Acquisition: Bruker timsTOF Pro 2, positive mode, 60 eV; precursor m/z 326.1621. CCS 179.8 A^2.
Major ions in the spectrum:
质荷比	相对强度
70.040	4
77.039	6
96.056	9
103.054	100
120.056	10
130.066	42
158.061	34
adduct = [M+H]+
formula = C17H19N5O2
smiles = COC1CC(c2ncn[nH]2)N(C(=O)c2cc3ccc(C)cc3[nH]2)C1
